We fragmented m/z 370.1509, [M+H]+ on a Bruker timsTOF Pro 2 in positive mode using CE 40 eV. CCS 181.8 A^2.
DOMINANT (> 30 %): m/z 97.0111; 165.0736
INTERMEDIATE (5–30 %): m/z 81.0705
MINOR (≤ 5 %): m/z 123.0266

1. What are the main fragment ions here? 165.0736 C10H13S+, 123.0266 C7H7S+, 97.0111 C5H5S+, 81.0705 C6H9+
2. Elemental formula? C18H27NO3S2
3. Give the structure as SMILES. c1ccsc1C1(C(=O)N2CCC(C)(C)S(=O)(=O)CC2)CCCCC1
